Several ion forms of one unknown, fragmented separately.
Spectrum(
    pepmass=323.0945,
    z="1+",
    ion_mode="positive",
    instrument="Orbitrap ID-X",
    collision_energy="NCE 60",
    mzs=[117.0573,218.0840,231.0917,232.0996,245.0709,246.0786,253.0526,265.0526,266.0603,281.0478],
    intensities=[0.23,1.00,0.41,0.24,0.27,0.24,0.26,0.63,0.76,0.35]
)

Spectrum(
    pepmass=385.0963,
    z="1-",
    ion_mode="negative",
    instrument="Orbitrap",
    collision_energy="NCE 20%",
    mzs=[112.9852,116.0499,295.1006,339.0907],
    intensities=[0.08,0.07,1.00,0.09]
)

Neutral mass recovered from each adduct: 340.0978 from 323.0945 as [M+H-H2O]+; 340.0981 from 385.0963 as [M+HCOO]-.
{"formula": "C19H17ClN2O2", "fragments": "from the [M+HCOO]- precursor, 339.0907 C19H16ClN2O2-, 295.1006 C18H16ClN2-, 116.0499 C8H6N-", "name": "5-chloro-1-propyl-3-hydroxy-1,3-dihydro-3,3'-(1'H,2H)-bisindol-2-one", "smiles": "CCCN1C(=O)C(O)(c2c[nH]c3ccccc23)c2cc(Cl)ccc21"}
